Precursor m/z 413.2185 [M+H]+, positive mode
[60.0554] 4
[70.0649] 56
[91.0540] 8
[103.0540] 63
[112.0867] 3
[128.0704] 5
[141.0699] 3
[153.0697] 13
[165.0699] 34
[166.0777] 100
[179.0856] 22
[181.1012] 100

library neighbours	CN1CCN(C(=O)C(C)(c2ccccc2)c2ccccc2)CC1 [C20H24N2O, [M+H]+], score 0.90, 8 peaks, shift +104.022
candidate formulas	C22H28N4O4 (+0.4 ppm), C20H36ClF2O2P (+0.7 ppm), C14H29F5N4O4 (+0.8 ppm), C19H29FN4O5 (-2.4 ppm), C25H27F3N2 (-3.4 ppm); 44 CHNOPSFCl formulas within 5 ppm
formula	C22H28N4O4
class	Diphenylmethanes
groups	carboxylic acid; amide; guanidine; benzene ring
smiles	c1ccccc1C(COCC(=O)NC(CCCN=C(N)N)C(=O)O)c1ccccc1
instrument	Orbitrap ID-X
collision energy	NCE 60%
